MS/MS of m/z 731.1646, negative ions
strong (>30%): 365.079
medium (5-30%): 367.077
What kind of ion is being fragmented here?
[2M-H]-
Which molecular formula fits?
C14H17F3N2O4S
Instrument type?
Bruker timsTOF Pro 2
Energy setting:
20 eV
CCS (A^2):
236.6
